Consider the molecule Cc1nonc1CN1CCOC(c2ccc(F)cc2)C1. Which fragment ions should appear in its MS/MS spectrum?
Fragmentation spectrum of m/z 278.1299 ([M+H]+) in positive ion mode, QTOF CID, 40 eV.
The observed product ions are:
DOMINANT, > 30 %: 150.0718 [C9H9FN+]
INTERMEDIATE, 5–30 %: 123.0612 [C8H8F+] 133.0458 [C9H6F+] 148.0562 [C9H7FN+] 149.0640 [C9H8FN+] 181.0904 [C10H12FNO+] 194.0986 [C11H13FNO+]
MINOR, ≤ 5 %: 109.0454 [C7H6F+] 137.0645 [C8H8FN+] 176.0876 [C11H11FN+]
